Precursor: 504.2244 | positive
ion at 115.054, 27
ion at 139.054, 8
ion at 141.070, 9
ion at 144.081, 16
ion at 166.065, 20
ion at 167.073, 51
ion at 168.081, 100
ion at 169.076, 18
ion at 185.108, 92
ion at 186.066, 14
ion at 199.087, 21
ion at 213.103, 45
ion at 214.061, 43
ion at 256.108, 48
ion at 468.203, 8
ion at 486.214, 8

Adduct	[M+H]+
Neutral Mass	503.2169
Formula	C27H29N5O5
Class	Diazanaphthalenes / Benzodiazines
Np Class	Alkaloids > Anthranilic acid alkaloids > Quinazoline alkaloids
Groups	lactam; alcohol; secondary amine; benzene ring; pyrimidine
Smiles	CC(C)C1(O)NC(=O)C(CC2(O)c3ccccc3N3C(=O)C(C)(C)NC32)n2c1nc1ccccc1c2=O
Name	Scequinadoline I
Reported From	Pseudallescheria boydii
Instrument	Orbitrap ID-X, MSn scans merged into one pseudo-MS2
Collision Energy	stepped or merged NCE 15/20/40/60
